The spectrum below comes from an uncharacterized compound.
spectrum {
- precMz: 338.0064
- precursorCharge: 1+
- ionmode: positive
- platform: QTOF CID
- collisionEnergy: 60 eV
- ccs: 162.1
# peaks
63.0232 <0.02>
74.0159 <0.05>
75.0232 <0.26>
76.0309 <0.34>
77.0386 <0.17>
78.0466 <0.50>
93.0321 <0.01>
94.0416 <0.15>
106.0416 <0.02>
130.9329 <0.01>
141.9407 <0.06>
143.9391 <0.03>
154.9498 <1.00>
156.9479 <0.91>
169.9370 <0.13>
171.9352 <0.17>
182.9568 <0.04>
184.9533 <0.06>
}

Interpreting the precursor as [M+H]+ gives M = 338.0064 - 1.0073, i.e. 336.9991 Da.
The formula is C11H16BrNO4S (+2.3 ppm, RDBE 4).
Annotated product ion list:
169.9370 C6H3BrO+, loss of C5H14NO3S
154.9498 C6H4Br+, loss of C5H13NO4S
141.9407 C5H3Br+, loss of C6H14NO4S
78.0466 C6H6+, loss of C5H11BrNO4S
77.0386 C6H5+, loss of C5H12BrNO4S; phenyl
76.0309 C6H4+, loss of C5H13BrNO4S
75.0232 C6H3+, loss of C5H14BrNO4S
Substructure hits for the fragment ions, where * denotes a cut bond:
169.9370 *Oc1ccc(Br)cc1*
154.9498 *c1ccc(Br)cc1*
The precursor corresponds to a C11H16BrNO4S species with structure CCC(CO)NS(=O)(=O)c1cc(Br)ccc1OC.
